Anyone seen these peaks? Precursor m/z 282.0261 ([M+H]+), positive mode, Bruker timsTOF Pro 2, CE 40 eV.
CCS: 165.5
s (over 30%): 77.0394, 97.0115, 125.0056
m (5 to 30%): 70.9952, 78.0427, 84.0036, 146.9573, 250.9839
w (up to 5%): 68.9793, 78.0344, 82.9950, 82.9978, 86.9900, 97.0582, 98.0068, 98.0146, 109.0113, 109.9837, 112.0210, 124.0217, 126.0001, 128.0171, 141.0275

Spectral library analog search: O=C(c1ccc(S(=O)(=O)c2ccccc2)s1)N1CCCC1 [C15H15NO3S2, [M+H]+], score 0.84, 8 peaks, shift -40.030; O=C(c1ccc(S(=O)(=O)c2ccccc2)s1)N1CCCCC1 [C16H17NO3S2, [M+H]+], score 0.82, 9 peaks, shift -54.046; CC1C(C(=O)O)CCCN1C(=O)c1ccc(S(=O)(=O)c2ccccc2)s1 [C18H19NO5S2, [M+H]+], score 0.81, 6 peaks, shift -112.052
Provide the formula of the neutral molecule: C12H11NO3S2
Write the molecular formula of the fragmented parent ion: C12H12NO3S2+
Name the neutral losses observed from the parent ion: CH5N (methylamine) to 250.9839
Can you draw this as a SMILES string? CNC(=O)c1ccc(S(=O)(=O)c2ccccc2)s1
